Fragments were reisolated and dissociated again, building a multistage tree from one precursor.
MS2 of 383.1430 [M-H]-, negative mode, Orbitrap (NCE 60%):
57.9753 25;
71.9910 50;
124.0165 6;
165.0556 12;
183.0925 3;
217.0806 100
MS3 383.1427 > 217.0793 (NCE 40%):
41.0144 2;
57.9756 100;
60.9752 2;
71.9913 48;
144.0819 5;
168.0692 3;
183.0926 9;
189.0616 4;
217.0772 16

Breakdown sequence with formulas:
C21H23N2O3S- -(C9H10O3)-> C12H13N2S-
Write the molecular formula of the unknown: C21H24N2O3S. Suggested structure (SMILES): CC(C)c1ccc(-c2csc(NC(=O)C3C4CCC(C4)C3C(=O)O)n2)cc1.
